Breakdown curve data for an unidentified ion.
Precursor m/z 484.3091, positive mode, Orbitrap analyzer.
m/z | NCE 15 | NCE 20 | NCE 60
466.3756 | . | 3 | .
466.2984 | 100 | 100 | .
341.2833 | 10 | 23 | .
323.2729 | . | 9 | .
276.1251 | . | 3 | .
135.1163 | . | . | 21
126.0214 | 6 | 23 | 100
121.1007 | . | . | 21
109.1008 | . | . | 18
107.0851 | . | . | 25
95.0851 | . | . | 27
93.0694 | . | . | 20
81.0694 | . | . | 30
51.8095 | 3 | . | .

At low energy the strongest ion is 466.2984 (C26H44NO4S+), but at high energy 126.0214 (C2H8NO3S+) outgrows it.
{"adduct": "[M+H]+", "fragments": "466.2984 C26H44NO4S+; 341.2833 C24H37O+; 135.1163 C10H15+; 126.0214 C2H8NO3S+; 121.1007 C9H13+; 109.1008 C8H13+; 107.0851 C8H11+; 95.0851 C7H11+", "formula": "C26H45NO5S", "smiles": "CC(CCC(=O)NCCS(=O)(=O)O)C1CCC2C3CCC4CC(O)CCC4(C)C3CCC12C", "name": "Taurolithocholic acid"}
